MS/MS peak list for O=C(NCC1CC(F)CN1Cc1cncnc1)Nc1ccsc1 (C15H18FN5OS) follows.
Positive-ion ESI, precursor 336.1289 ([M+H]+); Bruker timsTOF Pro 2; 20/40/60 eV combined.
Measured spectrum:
93.045=45.6;95.061=9.3;100.022=15.1;194.109=29.7;211.135=16.3;237.115=100.0;336.129=25.0
CCS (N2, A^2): 176.4
